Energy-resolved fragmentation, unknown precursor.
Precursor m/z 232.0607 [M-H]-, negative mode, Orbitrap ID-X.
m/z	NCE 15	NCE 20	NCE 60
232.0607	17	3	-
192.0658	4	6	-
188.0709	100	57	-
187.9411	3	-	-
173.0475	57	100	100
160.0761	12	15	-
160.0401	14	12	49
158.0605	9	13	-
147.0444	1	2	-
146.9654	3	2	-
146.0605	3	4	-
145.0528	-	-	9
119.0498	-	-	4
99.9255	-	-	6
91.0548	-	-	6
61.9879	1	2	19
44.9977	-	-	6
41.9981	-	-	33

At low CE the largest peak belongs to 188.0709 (C11H10NO2-); by high CE, 173.0475 (C10H7NO2-) is largest.
{"fragments": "188.0709 C11H10NO2-, 173.0475 C10H7NO2-, 160.0761 C10H10NO-, 160.0401 C9H6NO2-, 158.0605 C10H8NO-, 41.9981 CNO-", "formula": "C12H11NO4", "smiles": "Cc1ccc2c(c1)C(=O)N(C(C)C(=O)O)C2=O"}
